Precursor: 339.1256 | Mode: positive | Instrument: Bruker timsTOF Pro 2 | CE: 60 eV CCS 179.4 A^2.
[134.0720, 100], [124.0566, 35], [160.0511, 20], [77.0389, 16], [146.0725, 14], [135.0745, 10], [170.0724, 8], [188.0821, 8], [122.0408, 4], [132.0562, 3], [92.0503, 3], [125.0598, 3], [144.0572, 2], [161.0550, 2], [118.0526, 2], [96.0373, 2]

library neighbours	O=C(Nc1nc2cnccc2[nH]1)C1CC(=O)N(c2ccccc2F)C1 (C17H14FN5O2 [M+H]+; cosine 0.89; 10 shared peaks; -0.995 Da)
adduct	[M+H]+
formula	C18H15FN4O2
diagnostic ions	77.0389 = phenyl
groups	amide, lactam, benzene ring, imidazole, aryl fluoride
smiles	O=C(Nc1nc2ccccc2[nH]1)C1CC(=O)N(c2ccccc2F)C1
